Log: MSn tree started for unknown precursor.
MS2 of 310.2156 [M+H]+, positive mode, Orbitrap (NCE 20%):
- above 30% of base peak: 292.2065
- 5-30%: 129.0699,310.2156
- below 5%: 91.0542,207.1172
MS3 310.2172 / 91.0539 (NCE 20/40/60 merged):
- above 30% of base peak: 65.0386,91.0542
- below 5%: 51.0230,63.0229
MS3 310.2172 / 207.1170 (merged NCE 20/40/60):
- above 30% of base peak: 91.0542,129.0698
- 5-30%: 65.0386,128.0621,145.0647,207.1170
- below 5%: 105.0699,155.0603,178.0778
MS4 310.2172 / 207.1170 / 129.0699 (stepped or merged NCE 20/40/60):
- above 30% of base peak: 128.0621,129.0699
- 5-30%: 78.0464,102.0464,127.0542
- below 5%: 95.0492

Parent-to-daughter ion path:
C21H28NO+, minus C14H21NO gives C7H7+
C21H28NO+, minus C5H13NO gives C16H15+, minus C6H6 gives C10H9+
1. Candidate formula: C21H27NO
2. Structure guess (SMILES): OC(CCCN1CCCCC1)(c1ccccc1)c1ccccc1
3. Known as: Diphenidol
